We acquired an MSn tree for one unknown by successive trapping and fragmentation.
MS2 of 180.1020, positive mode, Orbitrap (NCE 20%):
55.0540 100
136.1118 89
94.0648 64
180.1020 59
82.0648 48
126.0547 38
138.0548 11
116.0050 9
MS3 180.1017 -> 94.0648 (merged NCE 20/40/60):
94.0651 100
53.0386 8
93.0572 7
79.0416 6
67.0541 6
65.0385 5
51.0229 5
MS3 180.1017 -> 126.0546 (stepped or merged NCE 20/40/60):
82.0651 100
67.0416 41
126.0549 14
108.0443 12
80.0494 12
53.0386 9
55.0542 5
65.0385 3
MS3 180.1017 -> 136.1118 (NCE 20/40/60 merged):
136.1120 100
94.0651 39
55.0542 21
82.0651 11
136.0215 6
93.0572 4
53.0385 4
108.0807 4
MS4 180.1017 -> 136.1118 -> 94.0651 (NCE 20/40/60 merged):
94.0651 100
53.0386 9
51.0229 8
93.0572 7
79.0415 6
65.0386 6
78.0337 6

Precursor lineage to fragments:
C10H14NO2+ -(C4H6O2)-> C6H8N+
C10H14NO2+ -(C4H6)-> C6H8NO2+
C10H14NO2+ -(CO2)-> C9H14N+ -(C3H6)-> C6H8N+
adduct: [M+H]+
formula: C10H13NO2
smiles: Cc1c(C(=O)O)ccn1CC1CC1
